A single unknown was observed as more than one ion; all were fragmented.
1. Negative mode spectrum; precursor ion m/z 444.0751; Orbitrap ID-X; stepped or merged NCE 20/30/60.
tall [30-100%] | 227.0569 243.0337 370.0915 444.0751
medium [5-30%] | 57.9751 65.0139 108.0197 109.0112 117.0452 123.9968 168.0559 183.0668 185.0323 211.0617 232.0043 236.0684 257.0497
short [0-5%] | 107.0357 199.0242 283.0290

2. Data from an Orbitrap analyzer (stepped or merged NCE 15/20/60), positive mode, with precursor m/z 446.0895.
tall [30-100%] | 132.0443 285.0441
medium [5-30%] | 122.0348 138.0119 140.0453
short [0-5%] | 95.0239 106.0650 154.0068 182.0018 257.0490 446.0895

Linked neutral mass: 445.0824 from 444.0751 as [M-H]-, 445.0822 from 446.0895 as [M+H]+
Q: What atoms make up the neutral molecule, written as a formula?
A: C20H14F3N5O2S
Q: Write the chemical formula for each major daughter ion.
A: from the [M+H]+ precursor, 285.0441 C13H9N4O2S+; 257.0490 C12H9N4OS+; 132.0443 C8H6NO+
Q: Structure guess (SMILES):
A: O=C(CSc1nc2[nH]ncc2c(=O)n1-c1ccccc1)Nc1cccc(C(F)(F)F)c1
